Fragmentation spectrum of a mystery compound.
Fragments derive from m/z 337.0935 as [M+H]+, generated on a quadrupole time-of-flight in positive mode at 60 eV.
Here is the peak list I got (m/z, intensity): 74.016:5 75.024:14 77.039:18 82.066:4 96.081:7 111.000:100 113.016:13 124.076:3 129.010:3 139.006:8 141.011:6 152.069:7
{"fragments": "152.069 C6H9F3N+; 141.011 C7H6ClO+; 82.066 C5H8N+", "formula": "C14H16ClF3N2O2", "smiles": "NC1CCC(C(F)(F)F)N(C(=O)COc2ccc(Cl)cc2)C1"}
